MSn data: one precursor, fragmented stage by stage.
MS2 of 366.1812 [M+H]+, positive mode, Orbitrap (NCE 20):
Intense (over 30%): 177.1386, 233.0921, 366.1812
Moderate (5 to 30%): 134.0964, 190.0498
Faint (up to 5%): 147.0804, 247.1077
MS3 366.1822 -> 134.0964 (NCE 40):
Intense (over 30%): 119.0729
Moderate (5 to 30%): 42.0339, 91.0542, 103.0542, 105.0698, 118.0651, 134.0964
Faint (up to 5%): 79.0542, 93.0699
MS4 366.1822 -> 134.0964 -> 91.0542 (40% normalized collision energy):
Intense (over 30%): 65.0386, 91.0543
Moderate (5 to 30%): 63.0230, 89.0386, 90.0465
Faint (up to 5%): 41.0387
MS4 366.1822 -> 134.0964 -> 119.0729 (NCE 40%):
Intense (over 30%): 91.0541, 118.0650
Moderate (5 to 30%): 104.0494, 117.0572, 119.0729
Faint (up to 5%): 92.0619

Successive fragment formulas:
C21H24N3O3+ -(C12H12N2O3)-> C9H12N+ -(C2H5N)-> C7H7+
C21H24N3O3+ -(C12H12N2O3)-> C9H12N+ -(CH3)-> C8H9N+
- what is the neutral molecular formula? C21H23N3O3
- Which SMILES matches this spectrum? CN1CCN(C(=O)CC2Oc3ccccc3NC2=O)C(c2ccccc2)C1
